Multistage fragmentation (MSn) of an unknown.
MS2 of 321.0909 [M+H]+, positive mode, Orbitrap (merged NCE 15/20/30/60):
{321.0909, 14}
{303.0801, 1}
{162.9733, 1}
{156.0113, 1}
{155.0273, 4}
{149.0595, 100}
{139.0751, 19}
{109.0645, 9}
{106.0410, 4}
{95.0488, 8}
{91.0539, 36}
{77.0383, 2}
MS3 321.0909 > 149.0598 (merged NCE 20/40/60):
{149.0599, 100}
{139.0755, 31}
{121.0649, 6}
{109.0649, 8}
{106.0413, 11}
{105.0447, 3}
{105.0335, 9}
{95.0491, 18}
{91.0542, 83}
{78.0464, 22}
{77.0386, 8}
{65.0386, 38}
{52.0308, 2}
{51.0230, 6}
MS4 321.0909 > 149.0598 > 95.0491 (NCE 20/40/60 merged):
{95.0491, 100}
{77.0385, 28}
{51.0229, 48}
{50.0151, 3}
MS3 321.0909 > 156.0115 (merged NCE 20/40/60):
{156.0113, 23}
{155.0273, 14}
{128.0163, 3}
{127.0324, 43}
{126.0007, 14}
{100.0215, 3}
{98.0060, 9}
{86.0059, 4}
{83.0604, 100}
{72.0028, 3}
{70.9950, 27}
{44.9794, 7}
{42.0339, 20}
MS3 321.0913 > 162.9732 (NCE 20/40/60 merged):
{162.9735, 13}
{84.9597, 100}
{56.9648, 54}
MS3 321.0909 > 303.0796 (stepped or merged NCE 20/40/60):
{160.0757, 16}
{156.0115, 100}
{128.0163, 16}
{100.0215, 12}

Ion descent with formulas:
C15H17N2O4S+ -(C6H8N2O2S)-> C9H9O2+ -(C3H2O)-> C6H7O+
C15H17N2O4S+ -(C9H11NO2)-> C6H6NO2S+
C15H17N2O4S+ -(C8H16NO2)-> C7HNO2S+
C15H17N2O4S+ -(H2O)-> C15H15N2O3S+
{"formula": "C15H16N2O4S", "smiles": "COc1cc(C(=O)NCc2nc(C)c(C(=O)O)s2)ccc1C"}
